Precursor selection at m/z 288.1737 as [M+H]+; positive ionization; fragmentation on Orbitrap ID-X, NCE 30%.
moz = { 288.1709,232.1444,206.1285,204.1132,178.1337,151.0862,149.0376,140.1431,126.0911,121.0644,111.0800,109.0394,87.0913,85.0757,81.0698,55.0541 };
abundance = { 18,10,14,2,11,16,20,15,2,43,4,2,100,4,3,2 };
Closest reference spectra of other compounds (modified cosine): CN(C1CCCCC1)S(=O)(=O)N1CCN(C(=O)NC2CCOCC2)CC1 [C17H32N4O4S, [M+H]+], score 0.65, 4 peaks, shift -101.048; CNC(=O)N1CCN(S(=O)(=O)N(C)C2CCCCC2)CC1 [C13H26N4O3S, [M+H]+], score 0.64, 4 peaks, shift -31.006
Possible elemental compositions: C13H25N3O2S (-1.1 ppm), C10H23F2N3O4 (+2.6 ppm), C13H22F5N (-2.8 ppm), C21H21N (-3.4 ppm), C15H26ClNO2 (+4.2 ppm); 7 CHNOPSFCl formulas within 5 ppm
What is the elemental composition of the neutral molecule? C13H25N3O2S
Peak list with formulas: 149.0376 C4H9N2O2S+; 140.1431 C9H18N+; 87.0913 C4H11N2+; 85.0757 C4H9N2+; 81.0698 C6H9+
If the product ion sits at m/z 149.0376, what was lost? C9H17N
Annotated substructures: secondary amine, sulfonamide, piperidine, piperazine
Structure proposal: O=S(=O)(N1CCNCC1)N1CCCCC1C1CCC1
